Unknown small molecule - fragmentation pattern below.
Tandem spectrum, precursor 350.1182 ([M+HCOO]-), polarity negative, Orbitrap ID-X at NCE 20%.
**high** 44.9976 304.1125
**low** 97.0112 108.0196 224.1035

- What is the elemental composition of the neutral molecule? C15H19N3O2S
- SMILES: O=C(Cc1cccs1)Nc1cnn(CC2CCOCC2)c1
